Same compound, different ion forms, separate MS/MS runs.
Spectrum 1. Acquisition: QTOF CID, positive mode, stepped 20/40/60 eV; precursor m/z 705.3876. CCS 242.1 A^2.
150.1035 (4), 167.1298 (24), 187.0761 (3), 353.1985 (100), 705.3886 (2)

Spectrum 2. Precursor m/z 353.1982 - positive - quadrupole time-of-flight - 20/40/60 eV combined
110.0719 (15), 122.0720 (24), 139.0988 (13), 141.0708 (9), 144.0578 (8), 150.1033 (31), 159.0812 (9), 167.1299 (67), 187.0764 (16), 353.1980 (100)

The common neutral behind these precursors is 352.1902 from 705.3876 as [2M+H]+; 352.1909 from 353.1982 as [M+H]+.
formula: C20H24N4O2
fragments: from the [2M+H]+ precursor, 353.1985 C20H25N4O2+, 167.1298 C8H15N4+, 150.1035 C8H12N3+
smiles: C1COc2ccccc2C12CC2C(=O)NCc1nnc(C2CCC2)n1C
